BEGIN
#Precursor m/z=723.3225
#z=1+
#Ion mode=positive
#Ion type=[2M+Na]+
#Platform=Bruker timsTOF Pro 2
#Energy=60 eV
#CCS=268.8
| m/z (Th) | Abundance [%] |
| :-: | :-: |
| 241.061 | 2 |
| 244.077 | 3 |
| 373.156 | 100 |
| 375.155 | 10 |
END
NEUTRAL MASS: 350.1664
FORMULA: C18H26N2O3S
FRAGMENTS: 373.156 C18H26N2NaO3S+
SMILES: CCC(NC(=O)CSCC(=O)N1CCOCC1)c1ccc(C)cc1
